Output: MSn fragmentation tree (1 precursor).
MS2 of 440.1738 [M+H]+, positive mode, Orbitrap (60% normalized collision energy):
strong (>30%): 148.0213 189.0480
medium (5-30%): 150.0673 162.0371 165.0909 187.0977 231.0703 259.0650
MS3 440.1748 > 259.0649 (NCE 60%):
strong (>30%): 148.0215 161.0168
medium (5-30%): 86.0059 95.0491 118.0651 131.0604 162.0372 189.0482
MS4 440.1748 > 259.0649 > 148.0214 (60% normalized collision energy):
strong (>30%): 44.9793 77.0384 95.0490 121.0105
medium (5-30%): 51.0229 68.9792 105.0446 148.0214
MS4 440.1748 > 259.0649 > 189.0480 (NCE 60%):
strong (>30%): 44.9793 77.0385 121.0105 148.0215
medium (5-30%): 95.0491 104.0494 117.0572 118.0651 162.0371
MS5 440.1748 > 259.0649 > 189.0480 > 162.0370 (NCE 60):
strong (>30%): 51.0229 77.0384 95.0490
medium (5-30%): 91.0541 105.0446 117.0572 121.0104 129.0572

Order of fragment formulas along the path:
C22H26N5O3S+ -(C10H15NO2)-> C12H11N4OS+
- Deduce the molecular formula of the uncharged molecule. C22H25N5O3S
- Can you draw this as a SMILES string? COc1ccc(CCNC(=O)CSc2nnc3n2CCN3c2ccccc2)cc1OC
